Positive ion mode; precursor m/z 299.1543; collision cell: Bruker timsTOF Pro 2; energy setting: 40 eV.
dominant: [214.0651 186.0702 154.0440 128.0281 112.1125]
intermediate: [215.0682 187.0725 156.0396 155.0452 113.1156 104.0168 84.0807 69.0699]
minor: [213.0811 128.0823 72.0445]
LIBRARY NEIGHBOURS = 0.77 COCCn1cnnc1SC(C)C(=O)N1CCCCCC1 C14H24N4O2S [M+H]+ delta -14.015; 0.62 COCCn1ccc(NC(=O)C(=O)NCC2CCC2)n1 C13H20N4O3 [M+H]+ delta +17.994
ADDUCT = [M+H]+
FORMULA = C13H22N4O2S
SMILES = C(C)(Sc1nncn1CCOC)C(=O)NC1CCCC1
NAME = N-cyclopentyl-2-{[4-(2-methoxyethyl)-4H-1,2,4-triazol-3-yl]sulfanyl}propanamide
